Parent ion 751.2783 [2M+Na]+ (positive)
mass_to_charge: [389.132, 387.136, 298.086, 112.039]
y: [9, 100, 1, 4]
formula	C18H24N2O4S
groups	ester; amide; thiophene
smiles	CC(OC(=O)c1c(NC(=O)C2CCCCC2)sc2c1CCC2)C(N)=O
instrument	Bruker timsTOF Pro 2
collision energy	stepped 20/40/60 eV
ccs	265.4
